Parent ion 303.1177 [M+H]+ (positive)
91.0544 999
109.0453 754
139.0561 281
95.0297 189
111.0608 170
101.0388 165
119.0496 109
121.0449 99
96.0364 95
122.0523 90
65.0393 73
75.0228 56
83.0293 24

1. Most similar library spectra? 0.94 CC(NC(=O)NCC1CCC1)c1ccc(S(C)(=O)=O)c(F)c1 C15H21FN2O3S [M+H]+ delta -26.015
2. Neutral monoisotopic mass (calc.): 302.1100
3. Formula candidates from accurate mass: C13H19FN2O3S (+1.3 ppm), C8H22N4O4S2 (+7.2 ppm), C11H19ClN6S (+7.9 ppm); 49 CHNOPSFCl formulas within 10 ppm
4. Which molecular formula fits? C13H19FN2O3S
5. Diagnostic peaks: 109.0453 = fluorobenzyl, 91.0544 = benzyl/tropylium
6. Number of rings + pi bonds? 5
7. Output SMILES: CCC(NC(C)c1ccc(S(C)(=O)=O)c(F)c1)C(N)=O
8. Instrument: Bruker timsTOF Pro 2
9. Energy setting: 60 eV
10. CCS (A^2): 172.2
